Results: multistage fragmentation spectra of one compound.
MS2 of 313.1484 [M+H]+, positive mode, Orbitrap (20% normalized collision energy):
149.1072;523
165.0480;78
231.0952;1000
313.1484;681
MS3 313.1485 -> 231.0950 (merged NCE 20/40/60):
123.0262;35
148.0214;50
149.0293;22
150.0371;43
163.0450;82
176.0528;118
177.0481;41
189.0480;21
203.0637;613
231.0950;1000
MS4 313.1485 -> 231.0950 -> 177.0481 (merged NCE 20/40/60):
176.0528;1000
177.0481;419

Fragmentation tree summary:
C17H21N4S+ -(C4H6N2)-> C13H15N2S+ -(C4H6)-> C9H9N2S+
formula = C17H20N4S
smiles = Cc1cccc2sc(N3CCCCC3c3cnn(C)c3)nc12
